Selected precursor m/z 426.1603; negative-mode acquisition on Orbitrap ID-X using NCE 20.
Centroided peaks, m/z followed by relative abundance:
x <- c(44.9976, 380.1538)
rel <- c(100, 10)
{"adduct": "[M+HCOO]-", "candidate_formulas": "C20H23N5OS (-0.6 ppm), C19H27NO5S (+2.9 ppm), C11H23N7O8 (+3.4 ppm); 40 CHNOPSFCl formulas within 5 ppm", "formula": "C20H23N5OS", "name": "N-(1-{[1,2,4]TRIAZOLO[4,3-A]PYRIDIN-3-YL}PIPERIDIN-4-YL)-4,5,6,7-TETRAHYDRO-1-BENZOTHIOPHENE-2-CARBOXAMIDE", "smiles": "O=C(NC1CCN(c2nnc3ccccn23)CC1)c1cc2c(s1)CCCC2"}
